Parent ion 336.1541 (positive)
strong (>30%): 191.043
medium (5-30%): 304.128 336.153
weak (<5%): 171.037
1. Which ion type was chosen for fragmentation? [M+H]+
2. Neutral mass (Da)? 335.1457
3. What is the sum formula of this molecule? C14H20F3N3O3
4. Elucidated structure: COCC1CC(OC)CN1C(=O)c1cn(CC(F)(F)F)nc1C
5. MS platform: Bruker timsTOF Pro 2
6. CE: 20/40/60 eV combined
7. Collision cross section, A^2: 172.1
